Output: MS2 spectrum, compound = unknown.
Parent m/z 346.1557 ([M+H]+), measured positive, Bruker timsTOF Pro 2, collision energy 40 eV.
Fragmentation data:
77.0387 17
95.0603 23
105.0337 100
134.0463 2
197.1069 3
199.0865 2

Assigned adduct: [M+H]+. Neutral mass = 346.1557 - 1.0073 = 345.1484 Da.
Note: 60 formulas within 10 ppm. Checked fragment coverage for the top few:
C14H19N9S 0.0 ppm, 100%
C18H20FN3O3 -1.3 ppm, 100%
C21H19N3O2 +2.0 ppm, 100%
C16H20ClN7 +4.5 ppm, 100%
Tied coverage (C21H19N3O2 / C14H19N9S). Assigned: C21H19N3O2 | +2.0 ppm | RDBE 14
Formulas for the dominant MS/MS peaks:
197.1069 C13H13N2+, loss of C8H7NO2
105.0337 C7H5O+, loss of C14H15N3O; benzoyl
95.0603 C5H7N2+, loss of C16H13NO2
77.0387 C6H5+, loss of C15H15N3O2; phenyl
Structural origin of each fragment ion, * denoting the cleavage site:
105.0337 *C(=O)c1ccccc1
95.0603 *Nc1cccnc1
This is 3-phenyl-2-(phenylformamido)-N-(pyridin-3-yl)propanamide (C21H19N3O2): O=C(NC(Cc1ccccc1)C(=O)Nc1cccnc1)c1ccccc1
